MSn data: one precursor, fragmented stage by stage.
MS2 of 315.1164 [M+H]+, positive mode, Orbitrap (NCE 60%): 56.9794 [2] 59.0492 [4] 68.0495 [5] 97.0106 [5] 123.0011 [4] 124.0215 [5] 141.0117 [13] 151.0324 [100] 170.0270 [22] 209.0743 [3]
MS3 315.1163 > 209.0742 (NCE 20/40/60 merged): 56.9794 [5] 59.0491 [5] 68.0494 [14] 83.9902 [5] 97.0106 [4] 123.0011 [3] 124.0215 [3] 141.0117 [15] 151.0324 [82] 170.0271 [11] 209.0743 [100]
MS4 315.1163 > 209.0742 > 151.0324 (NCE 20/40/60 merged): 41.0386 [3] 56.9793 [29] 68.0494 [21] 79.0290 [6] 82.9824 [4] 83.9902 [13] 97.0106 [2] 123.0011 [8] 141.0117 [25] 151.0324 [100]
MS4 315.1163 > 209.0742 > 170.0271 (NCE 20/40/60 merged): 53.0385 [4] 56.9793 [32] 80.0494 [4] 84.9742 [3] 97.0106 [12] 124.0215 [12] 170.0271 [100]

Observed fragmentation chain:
C17H19N2O2S+ -(C7H6O)-> C10H13N2OS+ -(C3H6O)-> C7H7N2S+
Which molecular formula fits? C17H18N2O2S
Please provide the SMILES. CC1COc2ccccc2CN1C(=O)c1csc(C2CC2)n1
